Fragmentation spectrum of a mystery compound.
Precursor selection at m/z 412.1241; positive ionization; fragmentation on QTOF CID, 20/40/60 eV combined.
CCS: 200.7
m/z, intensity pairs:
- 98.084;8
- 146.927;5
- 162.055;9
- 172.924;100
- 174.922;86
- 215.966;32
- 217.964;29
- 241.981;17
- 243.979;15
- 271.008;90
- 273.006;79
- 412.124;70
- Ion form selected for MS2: [M+H]+
- Give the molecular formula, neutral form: C18H26BrN3O3
- Structure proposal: CC1CC(C)CN(C(=O)CN2CCN(C(=O)c3coc(Br)c3)CC2)C1
